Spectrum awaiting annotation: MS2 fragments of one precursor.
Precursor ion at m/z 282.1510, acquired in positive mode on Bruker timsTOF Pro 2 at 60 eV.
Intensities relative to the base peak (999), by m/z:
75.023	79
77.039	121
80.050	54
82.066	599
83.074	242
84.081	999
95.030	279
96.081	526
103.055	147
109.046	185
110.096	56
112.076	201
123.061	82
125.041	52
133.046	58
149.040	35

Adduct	[M+H]+
Formula	C15H20FNO3
Groups	amide, methoxy, benzene ring, pyrrolidine, aryl fluoride
Name	1-{2-[(4-fluorophenoxy)methyl]pyrrolidin-1-yl}-2-methoxypropan-1-one
Smiles	COC(C)C(=O)N1CCCC1COc1ccc(F)cc1
